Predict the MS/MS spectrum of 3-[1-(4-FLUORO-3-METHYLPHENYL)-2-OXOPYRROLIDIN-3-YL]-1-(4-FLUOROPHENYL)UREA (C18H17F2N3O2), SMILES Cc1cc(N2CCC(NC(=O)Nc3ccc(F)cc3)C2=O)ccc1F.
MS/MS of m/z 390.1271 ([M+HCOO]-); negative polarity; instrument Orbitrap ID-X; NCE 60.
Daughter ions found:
{41.998, 114}[CNO-] {44.998, 204} {70.029, 20} {82.029, 33} {110.040, 1000} {124.056, 72} {177.082, 37} {190.066, 23}
{233.072, 22}
